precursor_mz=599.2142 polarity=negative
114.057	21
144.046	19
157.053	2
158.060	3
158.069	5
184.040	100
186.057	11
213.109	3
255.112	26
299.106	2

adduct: [2M-H]-
neutral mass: 300.1110
formula: C16H16N2O4
groups: carboxylic acid; amide; benzene ring; pyridine; pyrrolidine
smiles: O=C(O)C1CCCN1C(=O)Cn1ccc(=O)c2ccccc21
instrument: Bruker timsTOF Pro 2
collision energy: 60 eV
ccs: 239.9
